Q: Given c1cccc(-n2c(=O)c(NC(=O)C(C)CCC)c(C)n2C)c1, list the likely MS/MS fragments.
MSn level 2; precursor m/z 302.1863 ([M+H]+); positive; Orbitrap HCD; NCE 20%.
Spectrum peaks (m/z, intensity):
-----
71.085; 13
99.080; 5
204.113; 61
284.176; 100
302.186; 26
-----
